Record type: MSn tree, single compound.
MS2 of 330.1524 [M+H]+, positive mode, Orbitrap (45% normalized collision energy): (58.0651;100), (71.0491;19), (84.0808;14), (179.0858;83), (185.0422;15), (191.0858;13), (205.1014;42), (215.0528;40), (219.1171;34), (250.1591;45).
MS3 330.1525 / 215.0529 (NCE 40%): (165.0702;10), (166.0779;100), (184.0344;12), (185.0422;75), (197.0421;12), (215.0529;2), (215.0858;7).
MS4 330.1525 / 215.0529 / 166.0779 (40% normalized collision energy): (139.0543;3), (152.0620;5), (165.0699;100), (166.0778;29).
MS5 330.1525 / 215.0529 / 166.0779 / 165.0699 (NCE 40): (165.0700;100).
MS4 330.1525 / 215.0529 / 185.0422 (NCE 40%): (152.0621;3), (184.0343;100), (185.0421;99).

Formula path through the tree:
C19H24NO2S+, minus C6H13NO gives C13H11OS+, minus HOS gives C13H10+, minus H gives C13H9+
C19H24NO2S+, minus C6H13NO gives C13H11OS+, minus CH2O gives C12H9S+
Q: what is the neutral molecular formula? C19H23NO2S
Identify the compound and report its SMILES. CN(C)CCCC1c2ccccc2-c2ccccc2CS1(=O)=O
Substance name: 3-(6,6-dioxido-5,7-dihydrodibenzo[c,e]thiepin-5-yl)-N,N-dimethyl-1-propanamine
